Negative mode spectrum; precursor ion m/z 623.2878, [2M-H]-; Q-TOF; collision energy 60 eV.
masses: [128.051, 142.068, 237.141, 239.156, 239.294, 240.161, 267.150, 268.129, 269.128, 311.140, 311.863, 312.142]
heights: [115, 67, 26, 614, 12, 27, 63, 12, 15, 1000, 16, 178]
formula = C18H20N2O3
precursor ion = C36H39N4O6-
fragments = 311.140 C18H19N2O3-; 267.150 C17H19N2O-; 239.156 C16H19N2-; 128.051 C9H6N-
smiles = O=C(O)CCC1CCCN(C(=O)c2nccc3ccccc23)C1
